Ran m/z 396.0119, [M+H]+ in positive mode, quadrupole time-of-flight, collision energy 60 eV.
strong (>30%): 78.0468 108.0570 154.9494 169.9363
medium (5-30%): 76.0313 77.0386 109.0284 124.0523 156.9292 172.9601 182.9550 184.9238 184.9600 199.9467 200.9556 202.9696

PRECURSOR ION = C13H19BrNO6S+
FORMULA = C13H18BrNO6S
RDBE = 5
GROUPS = carboxylic acid, methoxy, sulfonamide, benzene ring, aryl bromide
SMILES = COc1cc(S(=O)(=O)N(CC(=O)O)C(C)C)c(OC)cc1Br
NAME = 2-[N-(propan-2-yl)-4-bromo-2,5-dimethoxybenzenesulfonamido]acetic acid
